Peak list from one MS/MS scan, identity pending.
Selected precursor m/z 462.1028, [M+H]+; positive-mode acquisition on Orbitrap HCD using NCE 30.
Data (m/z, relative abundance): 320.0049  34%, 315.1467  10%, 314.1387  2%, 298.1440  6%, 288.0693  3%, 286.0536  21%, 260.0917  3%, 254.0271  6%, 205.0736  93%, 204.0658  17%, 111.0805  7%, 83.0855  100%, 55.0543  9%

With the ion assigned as [M+H]+, the free molecule has mass 462.1028 - 1.0073 = 461.0955.
Candidates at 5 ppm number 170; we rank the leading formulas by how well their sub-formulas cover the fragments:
C23H22ClFNO4P -0.8 ppm, 100%
C15H20FN7O5S2 +0.8 ppm, 100%
C22H23NO6S2 -2.5 ppm, 100%
C16H24N5O5PS2 -0.3 ppm, 98%
Parsimony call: C22H23NO6S2 (-2.5 ppm, RDBE 12) beats C15H20FN7O5S2, which covers the fragments equally but needs more heteroatom kinds.
Assigned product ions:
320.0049 C14H10NO4S2+, loss of C8H14O2
315.1467 C18H21NO4+, loss of C4H3O2S2
205.0736 C11H11NO3+, loss of C11H13O3S2
204.0658 C11H10NO3+, loss of C11H14O3S2
83.0855 C6H11+, loss of C16H13NO6S2
Substructures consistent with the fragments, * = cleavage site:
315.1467 *N(C(=O)C1CCCCC1)c1ccc2oc(C)c(C(=O)OC)c2c1
205.0736 *N(*)c1ccc2oc(C)c(C(=O)OC)c2c1
204.0658 *N(*)c1ccc2oc(C)c(C(=O)OC)c2c1
83.0855 *C1CCCCC1
Identified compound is methyl 5-[(cyclohexylcarbonyl)(2-thienylsulfonyl)amino]-2-methyl-1-benzofuran-3-carboxylate; C22H23NO6S2; S(=O)(=O)(c1cccs1)N(C(=O)C1CCCCC1)c1ccc2oc(C)c(C(=O)OC)c2c1
